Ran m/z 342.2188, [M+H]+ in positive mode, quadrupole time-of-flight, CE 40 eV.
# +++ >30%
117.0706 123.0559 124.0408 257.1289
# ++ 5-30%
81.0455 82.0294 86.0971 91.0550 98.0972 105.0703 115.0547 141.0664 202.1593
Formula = C20H27N3O2
Groups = amide, tertiary amine, benzene ring, piperidine
Smiles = Cc1noc(C)c1C(=O)NC(Cc1ccccc1)CN1CCCCC1
